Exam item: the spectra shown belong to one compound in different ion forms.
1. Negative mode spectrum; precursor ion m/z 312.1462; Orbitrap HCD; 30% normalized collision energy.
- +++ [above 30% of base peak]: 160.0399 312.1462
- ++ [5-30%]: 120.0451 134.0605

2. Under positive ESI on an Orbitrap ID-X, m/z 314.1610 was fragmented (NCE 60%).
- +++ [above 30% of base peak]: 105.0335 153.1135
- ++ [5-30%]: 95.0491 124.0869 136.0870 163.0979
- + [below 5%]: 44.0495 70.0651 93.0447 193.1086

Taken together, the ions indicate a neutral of 313.1535 from 312.1462 as [M-H]-, 313.1537 from 314.1610 as [M+H]+.
Which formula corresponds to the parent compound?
C16H19N5O2
Which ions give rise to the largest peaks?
from the [M-H]- precursor, 160.0399 C9H6NO2-; 134.0605 C8H8NO-; 120.0451 C7H6NO-
SMILES:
CN(C)c1ccnc(CNC(=O)CNC(=O)c2ccccc2)n1
